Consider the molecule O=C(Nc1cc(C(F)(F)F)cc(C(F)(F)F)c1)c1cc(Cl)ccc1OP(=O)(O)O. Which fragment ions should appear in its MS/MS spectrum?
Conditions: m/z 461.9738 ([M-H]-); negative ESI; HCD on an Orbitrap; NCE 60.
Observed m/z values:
HIGH: [78.9588]
MID: [228.0246]
LOW: [382.0056]
